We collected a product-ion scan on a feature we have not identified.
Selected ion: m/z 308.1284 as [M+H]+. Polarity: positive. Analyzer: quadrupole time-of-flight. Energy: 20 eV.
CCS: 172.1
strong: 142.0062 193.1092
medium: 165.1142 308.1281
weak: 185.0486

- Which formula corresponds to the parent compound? C14H18ClN5O
- Candidate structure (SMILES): Cc1cc(N2CCN(C(=O)c3cc(Cl)cn3C)CC2)n[nH]1
